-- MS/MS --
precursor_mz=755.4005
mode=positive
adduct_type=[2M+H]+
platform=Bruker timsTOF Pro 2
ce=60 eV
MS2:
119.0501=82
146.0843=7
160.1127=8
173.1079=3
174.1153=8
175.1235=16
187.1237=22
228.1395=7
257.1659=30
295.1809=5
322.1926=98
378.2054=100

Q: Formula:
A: C20H23N7O
Q: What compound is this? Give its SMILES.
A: C1CCC2CN(c3ccc4nnnn4n3)CC12CNC(=O)c1cccc(C)c1
